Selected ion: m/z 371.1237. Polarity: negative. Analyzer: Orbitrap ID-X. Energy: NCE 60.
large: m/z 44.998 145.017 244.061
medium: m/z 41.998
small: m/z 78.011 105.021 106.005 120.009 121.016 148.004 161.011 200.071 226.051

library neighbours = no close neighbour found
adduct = [M+HCOO]-
neutral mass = 326.1267
formula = C18H18N2O4
precursor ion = C19H19N2O6-
fragments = 226.051 C13H8NO3-; 200.071 C12H10NO2-; 145.017 C8H3NO2-; 121.016 C6H3NO2-; 106.005 C6H2O2-; 105.021 C6H3NO-; 78.011 C5H2O-; 41.998 CNO-
rdbe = 11
smiles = CC(C)CNC(=O)c1ccc2c(c1)C(=O)N(Cc1ccco1)C2=O
name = 2-(2-furylmethyl)-N-isobutyl-1,3-dioxo-5-isoindolinecarboxamide
